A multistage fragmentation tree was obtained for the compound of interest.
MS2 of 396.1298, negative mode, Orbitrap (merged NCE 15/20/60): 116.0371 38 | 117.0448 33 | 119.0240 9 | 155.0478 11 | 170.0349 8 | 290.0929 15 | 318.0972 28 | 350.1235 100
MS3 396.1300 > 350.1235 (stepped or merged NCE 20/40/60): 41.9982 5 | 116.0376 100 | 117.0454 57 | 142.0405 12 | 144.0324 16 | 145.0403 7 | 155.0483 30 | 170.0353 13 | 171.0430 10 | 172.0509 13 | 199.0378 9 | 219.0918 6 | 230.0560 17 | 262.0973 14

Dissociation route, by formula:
C19H18N5O5- -(CH2O2)-> C18H16N5O3-
Question: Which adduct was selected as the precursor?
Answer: [M+HCOO]-
Question: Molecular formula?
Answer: C18H17N5O3
Question: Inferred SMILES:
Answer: COC(=O)C(Cc1ccccc1)NC(=O)c1cccc(-n2cnnn2)c1
